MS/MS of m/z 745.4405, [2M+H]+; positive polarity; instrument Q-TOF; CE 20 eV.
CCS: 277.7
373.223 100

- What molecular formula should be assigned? C20H28N4O3
